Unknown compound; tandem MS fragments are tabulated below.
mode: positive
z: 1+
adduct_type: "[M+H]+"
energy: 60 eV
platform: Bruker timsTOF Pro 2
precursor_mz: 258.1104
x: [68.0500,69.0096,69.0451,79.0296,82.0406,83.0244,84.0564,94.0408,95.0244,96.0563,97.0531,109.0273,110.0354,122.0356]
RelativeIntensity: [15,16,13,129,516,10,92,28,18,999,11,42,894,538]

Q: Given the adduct [M+H]+, what is the neutral mass? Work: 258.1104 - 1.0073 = 257.1031 Da.
formula_candidates=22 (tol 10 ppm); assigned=C11H11N7O; error=+2.4 ppm; rdbe=10
MS2 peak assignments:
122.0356 C5H4N3O+, loss of C6H8N4
110.0354 C4H4N3O+, loss of C7H8N4
96.0563 C4H6N3+, loss of C7H6N4O
82.0406 C3H4N3+, loss of C8H8N4O
79.0296 C4H3N2+, loss of C7H9N5O
Structure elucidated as c1cc(NC(=O)Nc2cccnn2)nn1CCC#N; its formula is C11H11N7O.
